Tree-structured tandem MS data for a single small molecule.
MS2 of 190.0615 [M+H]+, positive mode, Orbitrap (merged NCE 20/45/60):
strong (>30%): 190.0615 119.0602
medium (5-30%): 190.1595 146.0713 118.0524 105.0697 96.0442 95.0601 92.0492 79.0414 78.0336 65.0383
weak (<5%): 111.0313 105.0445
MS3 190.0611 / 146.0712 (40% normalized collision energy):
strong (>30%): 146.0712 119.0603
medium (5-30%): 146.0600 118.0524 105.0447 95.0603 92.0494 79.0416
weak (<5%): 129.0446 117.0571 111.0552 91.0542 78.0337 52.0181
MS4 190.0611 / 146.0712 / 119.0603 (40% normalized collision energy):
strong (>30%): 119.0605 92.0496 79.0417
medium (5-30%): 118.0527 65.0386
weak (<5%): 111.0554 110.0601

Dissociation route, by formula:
C9H8N3O2+, minus CO2 gives C8H8N3+, minus CHN gives C7H7N2+
Formula: C9H7N3O2
Smiles: c1cc(-n2ccc(C(=O)O)n2)ccn1
Name: 1-(pyridin-4-yl)-1H-pyrazole-3-carboxylic acid
